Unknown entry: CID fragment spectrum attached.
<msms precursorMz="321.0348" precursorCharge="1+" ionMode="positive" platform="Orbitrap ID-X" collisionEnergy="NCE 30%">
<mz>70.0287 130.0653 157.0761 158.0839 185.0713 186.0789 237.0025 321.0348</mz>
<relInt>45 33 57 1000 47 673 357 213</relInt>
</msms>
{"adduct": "[M+H]+", "formula": "C13H13BrN4O", "smiles": "CCn1nncc1C(=O)N1CCc2cc(Br)ccc21"}
